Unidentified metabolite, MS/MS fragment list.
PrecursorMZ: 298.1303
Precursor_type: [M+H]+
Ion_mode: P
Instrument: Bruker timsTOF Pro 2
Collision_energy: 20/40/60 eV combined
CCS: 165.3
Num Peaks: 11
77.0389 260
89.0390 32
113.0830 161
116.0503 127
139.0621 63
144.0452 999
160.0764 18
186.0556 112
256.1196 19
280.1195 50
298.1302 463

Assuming [M+H]+, subtracting the adduct gives 298.1303 - 1.0073 = 297.1230 Da for the neutral.
Formula: C15H15N5O2, +1.5 ppm, RDBE 11 (one of 26 candidates at 10 ppm).
MS2 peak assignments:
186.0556 C11H8NO2+, loss of C4H8N4
144.0452 C9H6NO+, loss of C6H10N4O
116.0503 C8H6N+, loss of C7H10N4O2
113.0830 C4H9N4+, loss of C11H7NO2
77.0389 C6H5+, loss of C9H11N5O2; phenyl
Give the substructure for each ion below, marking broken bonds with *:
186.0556 *C(=O)c1c(-c2ccccc2)noc1C
144.0452 *c1onc(-c2ccccc2)c1*
113.0830 *Nc1nnc(C)n1C
77.0389 *c1ccccc1
The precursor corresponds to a C15H15N5O2 species with structure Cc1onc(-c2ccccc2)c1C(=O)Nc1nnc(C)n1C.
